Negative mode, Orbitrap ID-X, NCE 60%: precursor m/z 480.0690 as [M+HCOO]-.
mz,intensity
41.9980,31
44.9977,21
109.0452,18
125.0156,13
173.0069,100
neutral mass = 435.0707
formula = C21H19ClFNO4S
smiles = Cc1cc(S(=O)(=O)C(CNC(=O)Cc2ccc(Cl)cc2)c2ccco2)ccc1F
